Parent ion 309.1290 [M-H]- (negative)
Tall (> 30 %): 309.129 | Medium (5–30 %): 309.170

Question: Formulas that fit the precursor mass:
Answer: C10H17F3N6O2 (-0.7 ppm), C13H27O4PS (-1.6 ppm), C11H21F2N4O2P (-2.4 ppm), C13H16F2N6O (+2.9 ppm), C15H22N2O3S (+3.7 ppm); 18 CHNOPSFCl formulas within 5 ppm
Question: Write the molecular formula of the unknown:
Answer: C15H22N2O3S
Question: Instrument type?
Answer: Orbitrap ID-X
Question: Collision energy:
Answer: 20% (normalized)
